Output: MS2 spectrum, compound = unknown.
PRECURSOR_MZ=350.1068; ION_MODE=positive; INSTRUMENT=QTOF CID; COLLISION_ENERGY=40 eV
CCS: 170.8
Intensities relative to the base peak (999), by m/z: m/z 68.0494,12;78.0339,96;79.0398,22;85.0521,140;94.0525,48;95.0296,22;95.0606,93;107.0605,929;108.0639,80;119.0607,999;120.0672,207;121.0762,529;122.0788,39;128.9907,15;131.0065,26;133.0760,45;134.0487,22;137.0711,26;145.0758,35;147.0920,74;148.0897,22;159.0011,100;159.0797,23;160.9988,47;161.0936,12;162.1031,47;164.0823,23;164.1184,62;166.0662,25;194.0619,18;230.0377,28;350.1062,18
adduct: [M+H]+
neutral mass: 349.0993
precursor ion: C17H18ClFN3O2+
fragments: 159.0011 C7H5ClFO+; 121.0762 C7H9N2+; 119.0607 C7H7N2+; 107.0605 C6H7N2+; 85.0521 C4H7NO+
formula: C17H17ClFN3O2
rdbe: 10
groups: amide; benzene ring; pyridine; piperazine; aryl fluoride; aryl chloride
smiles: O=C(COc1ccc(F)cc1Cl)N1CCN(c2ccccn2)CC1
